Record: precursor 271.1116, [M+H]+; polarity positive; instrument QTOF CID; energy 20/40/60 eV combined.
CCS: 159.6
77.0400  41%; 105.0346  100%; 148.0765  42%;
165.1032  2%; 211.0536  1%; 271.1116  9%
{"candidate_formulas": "C12H15F5O (+0.1 ppm), C12H16ClFN4 (-1.6 ppm), C12H18N2O3S (+1.9 ppm), C13H11FN6 (+5.2 ppm), C12H21ClF2S (+8.4 ppm); 27 CHNOPSFCl formulas within 10 ppm", "formula": "C12H18N2O3S", "fragments": "148.0765 C9H10NO+; 105.0346 C7H5O+; 77.0400 C6H5+", "name": "N-[2-(propane-2-sulfonamido)ethyl]benzamide", "smiles": "CC(C)S(=O)(=O)NCCNC(=O)c1ccccc1"}
